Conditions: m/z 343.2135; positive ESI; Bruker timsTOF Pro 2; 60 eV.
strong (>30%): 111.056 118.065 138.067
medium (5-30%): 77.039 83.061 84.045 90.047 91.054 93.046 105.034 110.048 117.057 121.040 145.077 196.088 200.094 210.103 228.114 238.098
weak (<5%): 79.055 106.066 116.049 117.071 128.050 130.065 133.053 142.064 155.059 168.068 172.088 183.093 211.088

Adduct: [M+H]+. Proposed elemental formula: C19H26N4O2. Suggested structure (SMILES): C(=O)(NCc1nc(C)cc(=O)[nH]1)c1ccc(CN(CC)C(C)C)cc1. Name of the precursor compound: 4-{[ethyl(propan-2-yl)amino]methyl}-N-[(4-methyl-6-oxo-1,6-dihydropyrimidin-2-yl)methyl]benzamide.
